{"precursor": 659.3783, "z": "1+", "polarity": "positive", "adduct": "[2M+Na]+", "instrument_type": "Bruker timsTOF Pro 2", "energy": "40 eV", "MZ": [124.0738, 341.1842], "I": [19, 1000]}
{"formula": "C18H26N2O3", "fragments": "341.1842 C18H26N2NaO3+", "smiles": "COc1ccc2c(c1)CCCC2CNC(=O)N(CCO)C1CC1"}
